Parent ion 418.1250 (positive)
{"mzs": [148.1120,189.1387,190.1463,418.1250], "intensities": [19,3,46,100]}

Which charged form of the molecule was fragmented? [M+H]+. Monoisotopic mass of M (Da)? 417.1181. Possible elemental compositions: C20H23N3O3S2 (-0.9 ppm), C16H27F3NO2PS2 (+1.0 ppm), C15H15F4N7O3 (+1.1 ppm), C12H20Cl2F3N9 (+1.5 ppm), C20H18ClF2N5O (+2.2 ppm); 97 CHNOPSFCl formulas within 5 ppm. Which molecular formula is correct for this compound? C20H23N3O3S2. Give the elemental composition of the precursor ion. C20H24N3O3S2+. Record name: 1-(2,4-DIMETHYLPHENYL)-4-{[4-(3-METHYL-1,2-OXAZOL-5-YL)THIOPHEN-2-YL]SULFONYL}PIPERAZINE. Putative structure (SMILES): Cc1ccc(N2CCN(S(=O)(=O)c3cc(-c4cc(C)no4)cs3)CC2)c(C)c1. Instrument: Orbitrap ID-X. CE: NCE 20%.
